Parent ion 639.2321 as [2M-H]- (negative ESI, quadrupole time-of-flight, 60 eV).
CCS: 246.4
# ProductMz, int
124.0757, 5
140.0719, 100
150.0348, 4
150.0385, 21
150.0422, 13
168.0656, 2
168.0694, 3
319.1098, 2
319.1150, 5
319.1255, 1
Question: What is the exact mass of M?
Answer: 320.1195
Question: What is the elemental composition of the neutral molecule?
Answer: C16H20N2O3S
Question: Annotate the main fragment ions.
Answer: 150.0385 C8H8NS-; 140.0719 C7H10NO2-; 124.0757 C7H10NO-
Question: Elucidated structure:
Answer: O=C(O)C1CCCN(CC(=O)N2CCSc3ccccc32)C1
